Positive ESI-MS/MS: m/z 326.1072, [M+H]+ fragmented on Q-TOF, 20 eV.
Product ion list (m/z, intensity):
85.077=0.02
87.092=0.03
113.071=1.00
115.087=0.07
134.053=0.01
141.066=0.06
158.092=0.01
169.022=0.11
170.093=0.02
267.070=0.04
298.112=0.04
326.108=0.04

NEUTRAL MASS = 325.0993
PRECURSOR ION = C15H18ClFN3O2+
FRAGMENTS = 267.070 C13H13ClFN2O+, 169.022 C9H7ClF+, 141.066 C6H9N2O2+, 115.087 C5H11N2O+, 113.071 C5H9N2O+
FORMULA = C15H17ClFN3O2
RDBE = 8
GROUPS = lactam; urea; benzene ring; piperazine; aryl fluoride; aryl chloride
NAME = N-[(1R,2S)-2-(4-chloro-3-fluorophenyl)cyclopropyl]-4-methyl-3-oxopiperazine-1-carboxamide
SMILES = CN1CCN(C(=O)NC2CC2c2ccc(Cl)c(F)c2)CC1=O
